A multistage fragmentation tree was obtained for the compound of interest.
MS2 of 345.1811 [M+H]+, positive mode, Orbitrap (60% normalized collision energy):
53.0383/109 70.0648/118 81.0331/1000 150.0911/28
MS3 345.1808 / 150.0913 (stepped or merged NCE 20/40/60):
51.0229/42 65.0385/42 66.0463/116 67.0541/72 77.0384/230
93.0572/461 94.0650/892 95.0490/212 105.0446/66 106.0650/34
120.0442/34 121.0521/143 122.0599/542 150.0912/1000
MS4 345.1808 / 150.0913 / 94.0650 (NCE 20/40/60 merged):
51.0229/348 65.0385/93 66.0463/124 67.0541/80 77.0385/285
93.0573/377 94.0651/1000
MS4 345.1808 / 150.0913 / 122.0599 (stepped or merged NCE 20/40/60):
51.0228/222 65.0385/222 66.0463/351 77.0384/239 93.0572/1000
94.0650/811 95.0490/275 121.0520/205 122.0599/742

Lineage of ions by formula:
C19H25N2O4+, minus C10H13NO3 gives C9H12NO+, minus C3H4O gives C6H8N+
C19H25N2O4+, minus C10H13NO3 gives C9H12NO+, minus C2H4 gives C7H8NO+
FORMULA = C19H24N2O4
SMILES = CCOc1ccccc1NC(=O)N(Cc1ccco1)C1CCOCC1
